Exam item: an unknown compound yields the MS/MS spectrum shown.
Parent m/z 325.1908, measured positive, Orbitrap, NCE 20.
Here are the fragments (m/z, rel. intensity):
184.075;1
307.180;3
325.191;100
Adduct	[M+H]+
Formula	C20H24N2O2
Smiles	C(O)(c1ccnc2ccc(OC)cc12)C1CC2CCN1CC2C=C
